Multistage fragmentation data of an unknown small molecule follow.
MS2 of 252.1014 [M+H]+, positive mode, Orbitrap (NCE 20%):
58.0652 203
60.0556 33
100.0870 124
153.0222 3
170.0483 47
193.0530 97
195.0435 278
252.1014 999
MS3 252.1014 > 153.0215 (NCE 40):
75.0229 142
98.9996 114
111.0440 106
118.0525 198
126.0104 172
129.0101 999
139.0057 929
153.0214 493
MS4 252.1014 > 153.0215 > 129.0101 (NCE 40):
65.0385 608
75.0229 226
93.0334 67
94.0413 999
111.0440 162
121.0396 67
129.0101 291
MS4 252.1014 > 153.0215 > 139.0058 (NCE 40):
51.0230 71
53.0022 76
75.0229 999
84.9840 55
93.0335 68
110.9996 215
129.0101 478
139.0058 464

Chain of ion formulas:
C11H15ClN5+ -(C4H9N3)-> C7H6ClN2+ -(CH2)-> C6H4ClN2+
FORMULA: C11H14ClN5
CLASS: Triazines / Aminotriazines
NAME: Cycloguanil
SMILES: CC1(C)N=C(N)N=C(N)N1c1ccc(Cl)cc1
